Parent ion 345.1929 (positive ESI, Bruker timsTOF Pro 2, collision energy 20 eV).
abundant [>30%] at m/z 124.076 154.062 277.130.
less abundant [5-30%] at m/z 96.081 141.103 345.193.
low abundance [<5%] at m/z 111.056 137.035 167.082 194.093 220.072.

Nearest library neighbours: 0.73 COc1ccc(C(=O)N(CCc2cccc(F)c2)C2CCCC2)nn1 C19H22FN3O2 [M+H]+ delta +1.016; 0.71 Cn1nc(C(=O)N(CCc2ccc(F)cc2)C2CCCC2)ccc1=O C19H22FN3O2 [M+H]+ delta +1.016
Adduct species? [M+H]+
Deduce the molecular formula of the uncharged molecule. C18H24N4O3
Single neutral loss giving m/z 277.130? C5H8
Suggested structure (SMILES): O(c1ccc(NC(=O)NC2CC(=O)N(C3CC3)C2)cn1)C1CCCC1
Identity: 1-[6-(cyclopentyloxy)pyridin-3-yl]-3-(1-cyclopropyl-5-oxopyrrolidin-3-yl)urea
